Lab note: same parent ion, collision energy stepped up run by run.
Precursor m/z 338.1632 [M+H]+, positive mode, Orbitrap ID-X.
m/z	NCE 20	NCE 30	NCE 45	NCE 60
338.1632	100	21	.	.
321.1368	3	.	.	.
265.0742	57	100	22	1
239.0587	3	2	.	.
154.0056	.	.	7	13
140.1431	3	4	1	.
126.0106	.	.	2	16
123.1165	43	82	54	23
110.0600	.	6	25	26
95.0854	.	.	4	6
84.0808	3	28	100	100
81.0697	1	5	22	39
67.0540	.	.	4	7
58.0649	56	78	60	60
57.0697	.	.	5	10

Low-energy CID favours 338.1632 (C17H25ClN3O2+), whereas high-energy CID favours 84.0808 (C5H10N+).
{"fragments": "265.0742 C13H14ClN2O2+; 154.0056 C7H5ClNO+; 126.0106 C6H5ClN+; 123.1165 C9H15+; 110.0600 C6H8NO+; 84.0808 C5H10N+; 81.0697 C6H9+; 58.0649 C3H8N+", "formula": "C17H24ClN3O2", "class": "Amino acids, peptides, and analogues", "smiles": "CC1(C)CC(NC(=O)C(=O)Nc2ccc(Cl)cc2)CC(C)(C)N1"}
